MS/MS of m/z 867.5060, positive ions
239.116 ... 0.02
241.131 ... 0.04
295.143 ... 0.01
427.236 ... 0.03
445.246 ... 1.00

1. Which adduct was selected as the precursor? [2M+Na]+
2. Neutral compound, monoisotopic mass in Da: 422.2569
3. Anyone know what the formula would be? C26H34N2O3
4. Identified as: N-benzyl-1-{2-[3-methyl-4-(propan-2-yl)phenoxy]propanoyl}piperidine-4-carboxamide
5. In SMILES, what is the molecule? Cc1cc(OC(C)C(=O)N2CCC(C(=O)NCc3ccccc3)CC2)ccc1C(C)C
6. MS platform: Bruker timsTOF Pro 2
7. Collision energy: 20/40/60 eV combined
8. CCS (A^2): 290.7
